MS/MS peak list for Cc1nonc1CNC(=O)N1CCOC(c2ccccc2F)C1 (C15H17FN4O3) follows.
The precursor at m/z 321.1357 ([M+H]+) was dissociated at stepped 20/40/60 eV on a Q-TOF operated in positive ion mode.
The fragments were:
ABUNDANT (over 30%): 182.099
LESS ABUNDANT (5 to 30%): 103.055,109.046,118.066,135.054,136.057,137.065,138.072,162.073,164.088,208.078,321.136
